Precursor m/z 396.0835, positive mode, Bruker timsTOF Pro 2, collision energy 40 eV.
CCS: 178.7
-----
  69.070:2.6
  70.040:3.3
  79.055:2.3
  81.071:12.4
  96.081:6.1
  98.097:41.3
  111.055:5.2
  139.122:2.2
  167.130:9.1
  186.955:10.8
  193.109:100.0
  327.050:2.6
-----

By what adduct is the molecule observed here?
[M+H]+
Identify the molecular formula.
C16H19BrFN5O
Give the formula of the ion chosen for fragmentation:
C16H20BrFN5O+
Label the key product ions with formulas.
193.109 C9H13N4O+, 186.955 C7H5BrF+, 167.130 C8H15N4+, 111.055 C5H7N2O+, 98.097 C6H12N+, 96.081 C6H10N+, 81.071 C6H9+, 70.040 C2H4N3+
Notes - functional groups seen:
urea; benzene ring; piperidine; aryl fluoride; aryl bromide
What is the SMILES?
O=C(NCc1cc(F)ccc1Br)N1CCCC(Cn2ccnn2)C1
